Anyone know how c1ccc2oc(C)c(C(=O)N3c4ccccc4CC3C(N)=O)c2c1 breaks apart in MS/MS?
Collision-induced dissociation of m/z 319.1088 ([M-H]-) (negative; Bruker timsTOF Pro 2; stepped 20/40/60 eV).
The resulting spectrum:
STRONG (30-100%): 131.0502,319.1096
MEDIUM (5-30%): 116.0507,133.0294,144.0461,161.0721,174.0567,187.0521,276.1028
Collision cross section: 177.6
